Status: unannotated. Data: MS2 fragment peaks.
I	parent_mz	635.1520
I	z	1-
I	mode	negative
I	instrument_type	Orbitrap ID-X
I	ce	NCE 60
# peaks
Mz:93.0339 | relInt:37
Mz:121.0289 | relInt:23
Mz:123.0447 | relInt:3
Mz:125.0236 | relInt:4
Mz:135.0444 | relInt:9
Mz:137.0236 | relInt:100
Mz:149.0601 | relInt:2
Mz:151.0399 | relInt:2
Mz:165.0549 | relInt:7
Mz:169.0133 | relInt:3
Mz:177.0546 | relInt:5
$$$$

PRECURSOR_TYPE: [M+Cl]-
m/z 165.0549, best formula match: C9H9O3-
Neutral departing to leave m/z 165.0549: C21H23ClO10
Top-ranked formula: C30H32O13
Exam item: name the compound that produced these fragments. Benzoyloxypaeoniflorin
SMILES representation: CC12CC3(O)OC(O1)C1(COC(=O)c4ccc(O)cc4)C3CC21OC1OC(COC(=O)c2ccccc2)C(O)C(O)C1O
